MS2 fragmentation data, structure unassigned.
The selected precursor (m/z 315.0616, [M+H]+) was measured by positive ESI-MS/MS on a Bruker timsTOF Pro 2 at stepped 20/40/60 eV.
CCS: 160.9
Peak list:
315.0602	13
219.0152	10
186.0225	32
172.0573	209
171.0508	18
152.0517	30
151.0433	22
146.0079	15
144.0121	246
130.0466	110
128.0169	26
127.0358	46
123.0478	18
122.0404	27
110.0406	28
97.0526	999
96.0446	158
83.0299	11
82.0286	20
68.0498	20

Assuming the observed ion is [M+H]+, M is 315.0616 - 1.0073 = 314.0543 Da.
The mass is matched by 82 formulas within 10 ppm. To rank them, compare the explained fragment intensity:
C11H6F4N6O +1.3 ppm, 100%
C10H13F3N2O4S -1.6 ppm, 100%
C13H12F2N2O3S +2.1 ppm, 100%
C8H7F5N6O2 -2.4 ppm, 100%
C9H11F4N4O2P -4.0 ppm, 100%
Both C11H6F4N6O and C13H12F2N2O3S rationalize the MS/MS pattern to the same extent, and the correct formula is C13H12F2N2O3S (+2.1 ppm, RDBE 8).
Reading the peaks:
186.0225 C7H8NO3S+, loss of C6H5F2N
172.0573 C8H8F2NO+, loss of C5H5NO2S
130.0466 C6H6F2N+, loss of C7H7NO3S
97.0526 C5H7NO+, loss of C8H6F2NO2S
96.0446 C5H6NO+, loss of C8H7F2NO2S
Substructure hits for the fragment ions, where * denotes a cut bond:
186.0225 *C(=O)CS(=O)Cc1cc(C)no1
172.0573 *CC(=O)Nc1ccc(F)cc1F
130.0466 *Nc1ccc(F)cc1F
97.0526 *Cc1cc(C)no1
Answer: C13H12F2N2O3S, S(=O)(CC(=O)Nc1ccc(F)cc1F)Cc1cc(C)no1
